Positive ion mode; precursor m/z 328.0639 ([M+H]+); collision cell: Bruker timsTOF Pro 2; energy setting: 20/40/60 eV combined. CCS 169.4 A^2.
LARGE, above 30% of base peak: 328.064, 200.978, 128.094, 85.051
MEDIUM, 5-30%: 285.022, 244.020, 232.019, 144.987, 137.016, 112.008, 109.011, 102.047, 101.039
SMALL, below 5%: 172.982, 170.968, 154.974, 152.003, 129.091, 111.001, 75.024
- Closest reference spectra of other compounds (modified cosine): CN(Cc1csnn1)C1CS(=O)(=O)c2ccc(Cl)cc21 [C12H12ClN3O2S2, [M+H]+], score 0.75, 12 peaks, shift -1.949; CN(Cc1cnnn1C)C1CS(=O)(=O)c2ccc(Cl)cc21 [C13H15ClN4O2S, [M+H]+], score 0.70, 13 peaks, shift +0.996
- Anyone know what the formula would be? C12H14ClN5O2S
- Major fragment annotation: 200.978 C8H6ClO2S+, 144.987 C6H6ClS+, 137.016 C8H6Cl+, 128.094 C4H10N5+, 109.011 C6H5S+, 102.047 C8H6+, 101.039 C8H5+, 85.051 C2H5N4+
- Any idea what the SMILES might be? CN(Cc1nnn(C)n1)C1CS(=O)(=O)c2ccc(Cl)cc21
